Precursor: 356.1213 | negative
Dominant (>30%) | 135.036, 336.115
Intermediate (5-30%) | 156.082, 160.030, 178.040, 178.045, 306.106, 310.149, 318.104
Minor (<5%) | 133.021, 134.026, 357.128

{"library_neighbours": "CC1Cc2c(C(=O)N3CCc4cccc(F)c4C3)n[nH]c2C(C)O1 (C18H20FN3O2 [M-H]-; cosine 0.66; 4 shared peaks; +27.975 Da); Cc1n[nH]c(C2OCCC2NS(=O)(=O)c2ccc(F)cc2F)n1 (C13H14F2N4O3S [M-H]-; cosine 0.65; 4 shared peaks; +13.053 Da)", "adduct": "[M-H]-", "formula": "C19H17F2N3O2", "fragments": "336.115 C19H15FN3O2-; 318.104 C19H13FN3O-; 160.030 C8H3FN3-; 156.082 C11H10N-; 135.036 C7H4FN2-", "neutral_losses": "FH (hydrogen fluoride) to 336.115", "smiles": "O=C(c1cc(F)cc2[nH]cnc12)N1CC(c2ccccc2)C(F)(CO)C1", "instrument": "Bruker timsTOF Pro 2", "collision_energy": "20/40/60 eV combined", "ccs": "268.5"}
